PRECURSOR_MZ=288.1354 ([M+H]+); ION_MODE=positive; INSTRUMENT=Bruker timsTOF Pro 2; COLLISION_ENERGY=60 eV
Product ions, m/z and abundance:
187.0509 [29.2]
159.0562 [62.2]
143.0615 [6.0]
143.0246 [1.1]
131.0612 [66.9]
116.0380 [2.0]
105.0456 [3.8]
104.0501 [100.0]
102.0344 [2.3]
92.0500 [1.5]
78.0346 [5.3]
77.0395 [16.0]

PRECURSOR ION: C15H18N3O3+
FORMULA: C15H17N3O3
RDBE: 9
NAME: 3-(3-methoxy-3-methylazetidine-1-carbonyl)-7-methyl-1,8-naphthyridin-4-ol
SMILES: c1cc2c(O)c(C(=O)N3CC(C)(OC)C3)cnc2nc1C
